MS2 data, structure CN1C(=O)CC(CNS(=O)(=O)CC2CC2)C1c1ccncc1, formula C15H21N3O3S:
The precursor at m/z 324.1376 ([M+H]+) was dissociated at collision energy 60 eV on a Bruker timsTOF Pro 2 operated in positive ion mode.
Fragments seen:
mz,intensity,formula
79.0417,10,C5H5N+
80.0497,74,C5H6N+
93.0577,9,C6H7N+
104.0497,7,C7H6N+
105.0454,15,C6H5N2+
106.0651,13,C7H8N+
116.0495,10,C8H6N+
117.0582,12,C8H7N+
118.0657,27,C8H8N+
120.0814,7,C8H10N+
130.0658,32,C9H8N+
132.0685,23,C8H8N2+
133.0758,16,C8H9N2+
134.0609,17,C8H8NO+
144.0449,33,C9H6NO+
146.0838,8,C9H10N2+
147.0921,100,C9H11N2+
159.0924,7,C10H11N2+
160.0637,8,C9H8N2O+
175.0870,86,C10H11N2O+
CCS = 178.1
